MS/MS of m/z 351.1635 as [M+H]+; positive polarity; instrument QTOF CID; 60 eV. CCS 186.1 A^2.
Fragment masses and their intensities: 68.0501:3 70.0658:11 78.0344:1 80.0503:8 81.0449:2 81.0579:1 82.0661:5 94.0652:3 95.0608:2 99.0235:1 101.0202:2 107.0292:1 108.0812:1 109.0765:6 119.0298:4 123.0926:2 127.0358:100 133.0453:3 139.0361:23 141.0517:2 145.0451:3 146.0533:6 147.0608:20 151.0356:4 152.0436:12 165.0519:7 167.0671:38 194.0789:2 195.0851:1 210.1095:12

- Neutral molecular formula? C17H20F2N4O2
- Molecular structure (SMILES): O=C(O)Cn1cc(CCN2CCC(c3cccc(F)c3F)CC2)nn1
